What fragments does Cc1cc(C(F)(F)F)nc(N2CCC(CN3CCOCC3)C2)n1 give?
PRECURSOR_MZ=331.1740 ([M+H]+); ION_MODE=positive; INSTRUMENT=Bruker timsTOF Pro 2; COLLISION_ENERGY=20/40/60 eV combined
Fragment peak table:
intense (>30%): 100.076, 190.059, 331.175
moderate (5-30%): 161.032, 216.075, 244.106
faint (<5%): 70.065, 143.042, 170.053, 178.059, 246.121
CCS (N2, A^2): 167.7
